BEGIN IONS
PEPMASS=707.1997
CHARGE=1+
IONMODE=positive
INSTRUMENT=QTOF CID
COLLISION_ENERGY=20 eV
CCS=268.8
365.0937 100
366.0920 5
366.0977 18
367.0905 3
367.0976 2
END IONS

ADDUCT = [2M+Na]+
FORMULA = C18H18N2O3S
PRECURSOR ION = C36H36N4NaO6S2+
